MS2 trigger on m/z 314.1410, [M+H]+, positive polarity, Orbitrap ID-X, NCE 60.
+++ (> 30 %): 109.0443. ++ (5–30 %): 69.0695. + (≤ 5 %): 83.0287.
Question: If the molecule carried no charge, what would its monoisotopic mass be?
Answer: 313.1339
Question: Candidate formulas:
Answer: C16H16FN5O (-0.5 ppm), C13H25F2NOS2 (-2.7 ppm), C19H15N5 (+3.1 ppm), C15H20FNO5 (+3.7 ppm), C11H25ClN3O3P (+4.8 ppm); 17 CHNOPSFCl formulas within 5 ppm
Question: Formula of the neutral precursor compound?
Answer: C16H16FN5O
Question: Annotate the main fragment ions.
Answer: 109.0443 C7H6F+; 69.0695 C5H9+
Question: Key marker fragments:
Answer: 109.0443 = fluorobenzyl
Question: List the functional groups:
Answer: benzene ring; aryl fluoride
Question: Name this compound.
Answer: 5-CYCLOPENTYL-3-{1-[(3-FLUOROPHENYL)METHYL]-1H-1,2,3-TRIAZOL-4-YL}-1,2,4-OXADIAZOLE
Question: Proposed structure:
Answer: Fc1cccc(Cn2cc(-c3noc(C4CCCC4)n3)nn2)c1
